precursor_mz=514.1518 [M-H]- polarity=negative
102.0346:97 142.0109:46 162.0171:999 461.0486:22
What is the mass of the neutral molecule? 515.1587. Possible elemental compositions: C27H25ClF3N3O2 (+0.7 ppm), C29H29Cl2F2NO (-0.7 ppm), C29H25NO8 (+2.1 ppm); 204 CHNOPSFCl formulas within 5 ppm. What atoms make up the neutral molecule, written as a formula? C27H25ClF3N3O2. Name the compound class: Phenylpropanoids and polyketides / Stilbenes. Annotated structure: c1(C#N)cccc(C(Cc2ccc(Cl)cc2)C(C)NC(=O)C(C)(C)Oc2ccc(C(F)(F)F)cn2)c1. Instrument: Orbitrap ID-X. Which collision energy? 60% (normalized).
